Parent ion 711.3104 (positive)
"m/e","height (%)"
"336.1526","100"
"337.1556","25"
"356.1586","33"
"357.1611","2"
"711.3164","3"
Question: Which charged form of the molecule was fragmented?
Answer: [2M+H]+
Question: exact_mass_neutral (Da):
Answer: 355.1508
Question: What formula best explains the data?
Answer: C17H20F3N3O2
Question: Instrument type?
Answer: Bruker timsTOF Pro 2
Question: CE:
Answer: 20 eV
Question: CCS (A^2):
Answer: 258.8
